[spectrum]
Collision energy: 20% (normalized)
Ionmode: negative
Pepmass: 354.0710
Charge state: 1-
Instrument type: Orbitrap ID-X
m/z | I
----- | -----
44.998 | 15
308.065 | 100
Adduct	[M+HCOO]-
Formula	C15H20BrNO
Neutral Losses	CH2O2 (formic acid from the adduct) to 308.065
Smiles	O=C(CCC1CCCCC1)Nc1cccc(Br)c1
Name	N-(3-bromophenyl)-3-cyclohexylpropanamide
